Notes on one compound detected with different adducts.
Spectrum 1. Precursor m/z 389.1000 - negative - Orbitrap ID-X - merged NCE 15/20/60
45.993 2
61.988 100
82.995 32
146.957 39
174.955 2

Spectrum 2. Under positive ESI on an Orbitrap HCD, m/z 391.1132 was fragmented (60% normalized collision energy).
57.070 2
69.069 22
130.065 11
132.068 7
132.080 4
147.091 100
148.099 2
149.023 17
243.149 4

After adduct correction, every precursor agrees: 390.1073 from 389.1000 as [M-H]-; 390.1059 from 391.1132 as [M+H]+.
Question: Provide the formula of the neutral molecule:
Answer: C19H22N2O3S2
Question: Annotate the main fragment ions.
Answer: from the [M-H]- precursor, 146.957 C4H3O2S2-, 82.995 C4H3S-
Question: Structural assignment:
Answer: O=C(Nc1ccc2c(c1)CCCN2S(=O)(=O)c1cccs1)C1CCCC1
